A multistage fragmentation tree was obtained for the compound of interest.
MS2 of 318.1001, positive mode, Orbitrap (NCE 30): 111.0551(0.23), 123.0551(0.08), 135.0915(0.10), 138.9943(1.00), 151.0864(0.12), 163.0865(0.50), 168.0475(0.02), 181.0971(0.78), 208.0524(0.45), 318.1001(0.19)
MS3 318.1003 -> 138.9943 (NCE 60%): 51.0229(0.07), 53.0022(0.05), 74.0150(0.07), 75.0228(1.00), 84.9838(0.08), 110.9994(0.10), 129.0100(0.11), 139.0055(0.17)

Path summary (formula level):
C16H17ClN3O2+ -(C9H13N3O)-> C7H4ClO+
ADDUCT: [M+H]+
FORMULA: C16H16ClN3O2
SMILES: Cc1ccc(=O)n(CC2CN(C(=O)c3ccccc3Cl)C2)n1
